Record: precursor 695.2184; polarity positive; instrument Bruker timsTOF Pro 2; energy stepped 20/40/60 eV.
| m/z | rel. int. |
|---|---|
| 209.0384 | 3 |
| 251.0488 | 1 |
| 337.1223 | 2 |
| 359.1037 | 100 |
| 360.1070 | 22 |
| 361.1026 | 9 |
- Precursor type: [2M+Na]+
- Determine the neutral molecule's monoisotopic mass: 336.1144
- Formula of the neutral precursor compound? C16H20N2O4S
